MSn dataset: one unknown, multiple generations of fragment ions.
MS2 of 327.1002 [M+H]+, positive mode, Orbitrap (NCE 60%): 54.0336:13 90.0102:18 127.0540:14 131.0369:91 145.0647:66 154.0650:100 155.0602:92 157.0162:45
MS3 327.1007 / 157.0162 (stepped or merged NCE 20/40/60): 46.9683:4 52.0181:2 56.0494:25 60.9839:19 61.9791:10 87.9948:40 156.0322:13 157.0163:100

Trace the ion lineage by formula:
C17H16ClN4O+, minus C11H10N2 gives C6H6ClN2O+
Formula	C17H15ClN4O
Smiles	Cc1nn(C)c(C(=O)NN=Cc2cccc3ccccc23)c1Cl
